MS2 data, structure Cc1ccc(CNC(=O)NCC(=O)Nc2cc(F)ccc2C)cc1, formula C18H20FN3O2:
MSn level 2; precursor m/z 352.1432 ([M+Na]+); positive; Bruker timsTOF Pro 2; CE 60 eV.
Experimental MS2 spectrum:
238.063; 14 / 153.036; 19 / 145.067; 18 / 132.054; 16 / 131.051; 18 / 131.045; 13 / 125.097; 15 / 110.019; 12 = C3H5NNaO2+ /
110.016; 16 / 91.054; 100 = C7H7+ / 70.053; 11 = C3H6N2+
